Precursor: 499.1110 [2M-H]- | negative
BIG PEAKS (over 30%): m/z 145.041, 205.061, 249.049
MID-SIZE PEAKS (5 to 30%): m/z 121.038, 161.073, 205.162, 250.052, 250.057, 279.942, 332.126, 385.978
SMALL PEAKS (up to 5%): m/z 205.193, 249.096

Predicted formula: C11H10N2O5
Key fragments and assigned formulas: 205.061 C10H9N2O3-, 161.073 C9H9N2O-, 145.041 C8H5N2O-
Detected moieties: carboxylic acid; lactone; amide; pyridine
Molecular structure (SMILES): C1(NC(=O)c2ccc(C(=O)O)cn2)COC(=O)C1
Which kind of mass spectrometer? Bruker timsTOF Pro 2
Energy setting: stepped 20/40/60 eV
CCS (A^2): 249.0
